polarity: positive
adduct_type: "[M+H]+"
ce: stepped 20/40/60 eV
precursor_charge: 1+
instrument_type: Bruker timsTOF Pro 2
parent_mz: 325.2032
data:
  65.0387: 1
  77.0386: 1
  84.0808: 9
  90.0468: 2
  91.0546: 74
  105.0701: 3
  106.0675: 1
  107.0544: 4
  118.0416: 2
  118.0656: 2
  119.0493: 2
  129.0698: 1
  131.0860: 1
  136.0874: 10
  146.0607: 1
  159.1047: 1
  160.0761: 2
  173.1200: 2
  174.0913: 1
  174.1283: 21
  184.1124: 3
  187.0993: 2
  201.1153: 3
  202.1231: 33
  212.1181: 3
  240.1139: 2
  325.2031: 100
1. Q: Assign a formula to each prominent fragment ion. 202.1231 C13H16NO+; 174.1283 C12H16N+; 91.0546 C7H7+
2. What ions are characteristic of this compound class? 91.0546 = benzyl/tropylium, 84.0808 = tetrahydropyridinium (piperidine type)
3. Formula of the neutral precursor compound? C19H24N4O
4. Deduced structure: Cc1cnc(NCc2ccc(C(=O)N3CCCCC3)cc2)nc1C
